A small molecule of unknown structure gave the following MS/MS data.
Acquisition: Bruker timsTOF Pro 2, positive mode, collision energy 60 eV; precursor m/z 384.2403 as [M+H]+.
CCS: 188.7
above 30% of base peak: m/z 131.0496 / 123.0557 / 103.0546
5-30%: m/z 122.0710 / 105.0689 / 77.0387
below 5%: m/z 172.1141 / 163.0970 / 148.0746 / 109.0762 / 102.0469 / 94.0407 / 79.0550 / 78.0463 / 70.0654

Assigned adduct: [M+H]+. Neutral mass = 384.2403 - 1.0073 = 383.2330 Da.
Mass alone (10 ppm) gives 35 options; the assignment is C21H29N5O2, error +2.3 ppm, RDBE 10.
Assigned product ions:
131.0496 C9H7O+, loss of C12H23N5O
123.0557 C6H7N2O+, loss of C15H23N3O
122.0710 C6H8N3+, loss of C15H22N2O2
103.0546 C8H7+, loss of C13H23N5O2
77.0387 C6H5+, loss of C15H25N5O2; phenyl
Suggested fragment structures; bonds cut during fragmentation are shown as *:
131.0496 *CCc1ccc(C(*)=O)cc1
123.0557 *C(=O)c1cc(CC)n[nH]1
103.0546 *CCc1ccc(*)cc1
77.0387 *c1ccc(*)cc1
What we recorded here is N-(1-{4-[2-(dimethylamino)ethyl]benzoyl}pyrrolidin-3-yl)-3-ethyl-1H-pyrazole-5-carboxamide, with formula C21H29N5O2 and SMILES CCc1cc(C(=O)NC2CCN(C(=O)c3ccc(CCN(C)C)cc3)C2)[nH]n1.
